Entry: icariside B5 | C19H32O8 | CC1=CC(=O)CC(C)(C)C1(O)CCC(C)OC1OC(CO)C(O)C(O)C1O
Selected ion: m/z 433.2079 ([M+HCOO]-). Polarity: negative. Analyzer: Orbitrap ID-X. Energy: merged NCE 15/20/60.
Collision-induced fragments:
MAJOR: [44.9979, 59.0135, 387.2002]
MODERATE: [71.0136, 89.0243, 101.0242, 119.0349, 161.0455, 179.0559, 225.1489, 433.2058]
MINOR: [85.0291, 113.0243, 143.0349]
